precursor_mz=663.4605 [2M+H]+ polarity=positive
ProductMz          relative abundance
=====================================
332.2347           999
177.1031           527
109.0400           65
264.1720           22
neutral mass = 331.2260
formula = C19H29N3O2
smiles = Cc1c(C(=O)N2CCC(C3CCCO3)CC2)cnn1C1CCCC1
name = 1-(1-cyclopentyl-5-methyl-1H-pyrazole-4-carbonyl)-4-(oxolan-2-yl)piperidine
instrument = Bruker timsTOF Pro 2
collision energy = stepped 20/40/60 eV
ccs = 268.9
